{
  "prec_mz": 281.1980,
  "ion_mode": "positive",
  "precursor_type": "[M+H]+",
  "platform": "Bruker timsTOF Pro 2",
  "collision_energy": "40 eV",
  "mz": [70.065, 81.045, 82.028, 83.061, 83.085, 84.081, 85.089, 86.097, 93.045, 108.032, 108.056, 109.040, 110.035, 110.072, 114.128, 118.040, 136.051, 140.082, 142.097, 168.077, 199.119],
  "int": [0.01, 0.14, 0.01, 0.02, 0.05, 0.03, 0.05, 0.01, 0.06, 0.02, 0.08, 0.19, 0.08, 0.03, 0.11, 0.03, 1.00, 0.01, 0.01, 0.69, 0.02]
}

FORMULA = C14H24N4O2
SMILES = COCCn1cc(NC(=O)N(C)C(C)C2(C)CC2)cn1
